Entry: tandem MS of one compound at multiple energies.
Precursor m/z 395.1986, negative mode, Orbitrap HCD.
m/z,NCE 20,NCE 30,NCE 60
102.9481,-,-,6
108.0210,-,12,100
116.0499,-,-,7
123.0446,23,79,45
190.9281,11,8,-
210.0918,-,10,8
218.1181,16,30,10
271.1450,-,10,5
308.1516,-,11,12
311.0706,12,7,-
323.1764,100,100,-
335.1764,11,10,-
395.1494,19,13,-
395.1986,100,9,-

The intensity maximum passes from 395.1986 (C23H27N2O4-) at low energy to 108.0210 (C6H4O2-) at high energy.
{"adduct": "[M-H]-", "fragments": "335.1764 C21H23N2O2-; 323.1764 C20H23N2O2-; 308.1516 C19H20N2O2-; 271.1450 C16H19N2O2-; 210.0918 C14H12NO-; 123.0446 C7H7O2-; 108.0210 C6H4O2-", "formula": "C23H28N2O4", "smiles": "COc1ccccc1OC(C)C(=O)Nc1cccc(C(=O)N2CCC(C)CC2)c1"}
